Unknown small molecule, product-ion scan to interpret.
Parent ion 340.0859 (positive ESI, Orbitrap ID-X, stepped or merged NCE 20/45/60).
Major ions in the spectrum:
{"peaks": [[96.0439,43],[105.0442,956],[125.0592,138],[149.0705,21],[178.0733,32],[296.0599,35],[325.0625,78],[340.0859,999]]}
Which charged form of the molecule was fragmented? [M+H]+. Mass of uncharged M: 339.0790. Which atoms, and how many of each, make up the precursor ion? C16H14N5O2S+. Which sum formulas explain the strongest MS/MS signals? 325.0625 C15H11N5O2S+, 296.0599 C14H10N5OS+, 125.0592 C7H9O2+. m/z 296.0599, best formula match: C14H10N5OS+. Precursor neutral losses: CH3 (a methyl radical) to 325.0625. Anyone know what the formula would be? C16H13N5O2S. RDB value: 13. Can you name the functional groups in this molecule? methoxy, benzene ring, pyridine. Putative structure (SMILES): COc1cc(OC)cc(-c2nn3c(-c4ccccn4)nnc3s2)c1.
